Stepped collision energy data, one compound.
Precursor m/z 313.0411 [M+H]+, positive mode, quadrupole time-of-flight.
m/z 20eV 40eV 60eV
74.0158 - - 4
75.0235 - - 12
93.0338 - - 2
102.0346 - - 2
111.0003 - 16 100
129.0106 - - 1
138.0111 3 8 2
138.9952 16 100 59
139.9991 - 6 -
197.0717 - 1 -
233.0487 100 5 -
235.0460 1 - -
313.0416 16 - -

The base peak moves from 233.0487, C12H10ClN2O+, at the lowest energy to 111.0003, C6H4Cl+, at the highest.
Fragments	233.0487 C12H10ClN2O+, 111.0003 C6H4Cl+, 75.0235 C6H3+
Formula	C13H13ClN2O3S
Smiles	c1(Cl)ccccc1-c1nc(C2(S(C)(=O)=O)CCC2)no1
